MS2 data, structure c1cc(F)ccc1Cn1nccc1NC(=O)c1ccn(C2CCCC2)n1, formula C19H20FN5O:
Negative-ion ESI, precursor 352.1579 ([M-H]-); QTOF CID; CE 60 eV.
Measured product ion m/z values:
- strong (above 30% of base peak): 108.0206
- medium (5-30%): 135.0933; 133.0772; 67.0305
- weak (below 5%): 216.0596; 190.0794; 135.0309; 65.0159
CCS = 190.4
